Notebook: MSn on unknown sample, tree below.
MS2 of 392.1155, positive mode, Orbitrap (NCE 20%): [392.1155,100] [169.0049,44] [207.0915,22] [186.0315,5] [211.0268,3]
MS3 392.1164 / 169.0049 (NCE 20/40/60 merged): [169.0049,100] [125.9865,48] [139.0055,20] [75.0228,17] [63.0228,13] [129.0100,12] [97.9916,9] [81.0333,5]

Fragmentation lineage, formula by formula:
C22H19ClN3O2+, minus C14H13N3 gives C8H6ClO2+
By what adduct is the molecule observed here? [M+H]+. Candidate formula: C22H18ClN3O2. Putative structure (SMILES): COc1ccc(Cl)cc1C(=O)NN=Cc1ccc2c(c1)c1ccccc1n2C.
